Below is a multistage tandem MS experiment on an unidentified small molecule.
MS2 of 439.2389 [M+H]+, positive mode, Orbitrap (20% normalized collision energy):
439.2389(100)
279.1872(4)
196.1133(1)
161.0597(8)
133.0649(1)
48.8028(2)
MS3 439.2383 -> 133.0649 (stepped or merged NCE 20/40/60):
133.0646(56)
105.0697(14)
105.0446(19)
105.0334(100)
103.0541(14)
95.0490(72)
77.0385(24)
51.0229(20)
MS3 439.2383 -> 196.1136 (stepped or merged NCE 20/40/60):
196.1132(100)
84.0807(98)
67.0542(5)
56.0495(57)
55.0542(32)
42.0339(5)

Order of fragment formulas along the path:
C26H32FN2O3+ -(C17H23FN2O2)-> C9H9O+
C26H32FN2O3+ -(C15H17NO2)-> C11H15FNO+
1. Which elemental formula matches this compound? C26H31FN2O3
2. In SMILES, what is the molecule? O=C(CCC(=O)N1CCC(N2CCC(Oc3ccccc3F)CC2)CC1)c1ccccc1
